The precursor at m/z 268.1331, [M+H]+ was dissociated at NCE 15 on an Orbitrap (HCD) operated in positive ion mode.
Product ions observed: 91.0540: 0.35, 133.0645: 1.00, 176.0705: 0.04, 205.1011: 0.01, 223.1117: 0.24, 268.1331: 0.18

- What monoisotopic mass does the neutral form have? 267.1259
- Assign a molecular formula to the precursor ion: C17H18NO2+
- Base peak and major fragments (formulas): 223.1117 C16H15O+, 176.0705 C10H10NO2+, 133.0645 C9H9O+, 91.0540 C7H7+
- Which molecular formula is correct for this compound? C17H17NO2
- Propose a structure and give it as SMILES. O=C(NCc1ccccc1)C1OCCc2ccccc21
